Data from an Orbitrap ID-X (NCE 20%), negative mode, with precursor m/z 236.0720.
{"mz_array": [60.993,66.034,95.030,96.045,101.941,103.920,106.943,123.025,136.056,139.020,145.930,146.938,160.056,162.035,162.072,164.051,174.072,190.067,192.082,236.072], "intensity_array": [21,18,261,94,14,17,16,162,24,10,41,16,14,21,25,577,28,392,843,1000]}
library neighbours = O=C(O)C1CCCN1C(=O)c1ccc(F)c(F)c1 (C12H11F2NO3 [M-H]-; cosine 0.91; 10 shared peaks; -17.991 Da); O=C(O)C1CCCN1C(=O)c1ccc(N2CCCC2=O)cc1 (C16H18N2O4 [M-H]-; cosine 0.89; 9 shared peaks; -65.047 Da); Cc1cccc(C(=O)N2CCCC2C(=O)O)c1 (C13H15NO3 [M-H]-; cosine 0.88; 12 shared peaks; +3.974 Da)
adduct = [M-H]-
candidate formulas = C8H11N7S (-1.6 ppm), C7H12F5NO2 (+1.9 ppm), C10H14F3NS (-2.7 ppm), C9H17Cl2N3 (-2.9 ppm), C12H12FNO3 (-3.6 ppm); 10 CHNOPSFCl formulas within 5 ppm
formula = C12H12FNO3
precursor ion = C12H11FNO3-
rdbe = 7
smiles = O=C(O)C1CCCN1C(=O)c1ccc(F)cc1
